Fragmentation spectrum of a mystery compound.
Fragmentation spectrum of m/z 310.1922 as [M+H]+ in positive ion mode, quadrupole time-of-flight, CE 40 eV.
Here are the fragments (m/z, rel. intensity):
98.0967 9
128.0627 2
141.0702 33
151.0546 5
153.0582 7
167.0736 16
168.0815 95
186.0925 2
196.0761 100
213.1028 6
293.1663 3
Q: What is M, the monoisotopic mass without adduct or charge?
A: 309.1841
Q: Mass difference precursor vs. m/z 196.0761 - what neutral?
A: C6H14N2
Q: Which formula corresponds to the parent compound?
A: C19H23N3O
Q: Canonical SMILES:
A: c1ccccc1-c1ccc(C(=O)NC2CNCCC2C)c(C)n1
